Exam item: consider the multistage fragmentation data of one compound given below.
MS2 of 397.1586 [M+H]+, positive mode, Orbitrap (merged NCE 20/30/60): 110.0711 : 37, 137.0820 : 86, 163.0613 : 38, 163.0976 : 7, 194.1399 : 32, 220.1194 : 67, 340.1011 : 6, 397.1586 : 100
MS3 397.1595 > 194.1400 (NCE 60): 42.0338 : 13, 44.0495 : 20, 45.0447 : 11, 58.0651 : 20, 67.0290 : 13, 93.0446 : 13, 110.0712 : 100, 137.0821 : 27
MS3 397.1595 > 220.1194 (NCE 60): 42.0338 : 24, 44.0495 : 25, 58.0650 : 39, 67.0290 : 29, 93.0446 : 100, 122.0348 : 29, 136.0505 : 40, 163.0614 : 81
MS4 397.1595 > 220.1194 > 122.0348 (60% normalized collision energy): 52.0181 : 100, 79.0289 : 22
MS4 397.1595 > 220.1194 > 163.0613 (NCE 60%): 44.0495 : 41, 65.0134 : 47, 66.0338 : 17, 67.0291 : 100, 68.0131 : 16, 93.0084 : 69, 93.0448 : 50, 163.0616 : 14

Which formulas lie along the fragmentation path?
C17H20F3N6O2+ -(C8H4F3NO2)-> C9H16N5+
C17H20F3N6O2+ -(C7H6F3NO)-> C10H14N5O+ -(C5H10N2)-> C5H4N3O+
C17H20F3N6O2+ -(C7H6F3NO)-> C10H14N5O+ -(C3H7N)-> C7H7N4O+
Assigned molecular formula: C17H19F3N6O2
Candidate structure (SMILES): CN1CCN(c2cc(NC(=O)Nc3ccc(OC(F)(F)F)cc3)ncn2)CC1
